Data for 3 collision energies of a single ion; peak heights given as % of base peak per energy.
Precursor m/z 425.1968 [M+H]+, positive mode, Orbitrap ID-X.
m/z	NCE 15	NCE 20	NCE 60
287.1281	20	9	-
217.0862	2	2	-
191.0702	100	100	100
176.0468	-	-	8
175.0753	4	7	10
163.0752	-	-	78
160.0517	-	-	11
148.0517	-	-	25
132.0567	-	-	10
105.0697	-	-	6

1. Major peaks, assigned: 287.1281 C17H19O4+, 191.0702 C11H11O3+, 163.0752 C10H11O2+, 160.0517 C10H8O2+, 148.0517 C9H8O2+, 132.0567 C9H8O+
2. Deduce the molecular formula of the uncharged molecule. C25H28O6
3. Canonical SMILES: COc1ccc(C=CC(=O)C(C)(C)C(=O)C=Cc2ccc(OC)c(OC)c2)cc1OC
4. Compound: FLLL31
